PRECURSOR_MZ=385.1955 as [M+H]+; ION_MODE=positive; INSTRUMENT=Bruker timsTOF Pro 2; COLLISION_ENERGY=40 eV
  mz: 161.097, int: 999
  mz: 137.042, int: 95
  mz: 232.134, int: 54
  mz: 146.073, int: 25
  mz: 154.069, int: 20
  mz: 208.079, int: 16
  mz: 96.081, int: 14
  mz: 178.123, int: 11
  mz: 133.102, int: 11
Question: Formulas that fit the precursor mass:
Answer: C22H28N2O2S (+2.8 ppm), C14H27ClF2N6O2 (+7.8 ppm), C16H33O8P (-8.0 ppm); 79 CHNOPSFCl formulas within 10 ppm
Question: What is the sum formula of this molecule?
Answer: C22H28N2O2S
Question: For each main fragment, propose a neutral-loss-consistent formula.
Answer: 232.134 C14H18NO2+, 161.097 C11H13O+, 137.042 C8H9S+
Question: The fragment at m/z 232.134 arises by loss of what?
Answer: C8H11NS
Question: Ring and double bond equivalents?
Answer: 10
Question: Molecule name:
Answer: 4-tert-butyl-N-{3-oxo-3-[2-(thiophen-2-yl)pyrrolidin-1-yl]propyl}benzamide
Question: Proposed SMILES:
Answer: CC(C)(C)c1ccc(C(=O)NCCC(=O)N2CCCC2c2cccs2)cc1
